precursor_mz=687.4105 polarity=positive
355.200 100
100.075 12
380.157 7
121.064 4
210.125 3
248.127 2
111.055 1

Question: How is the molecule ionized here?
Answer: [2M+Na]+
Question: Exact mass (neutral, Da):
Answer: 332.2100
Question: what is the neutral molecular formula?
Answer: C19H28N2O3
Question: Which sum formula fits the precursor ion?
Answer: C38H56N4NaO6+
Question: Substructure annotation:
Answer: methoxy; urea; benzene ring; morpholine
Question: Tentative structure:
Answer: c1(OC)cccc2c1CCC2NC(=O)N1CC(C)(C)OC(C)(C)C1
Question: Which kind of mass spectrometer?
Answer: Bruker timsTOF Pro 2
Question: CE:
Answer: 60 eV
Question: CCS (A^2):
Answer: 258.8
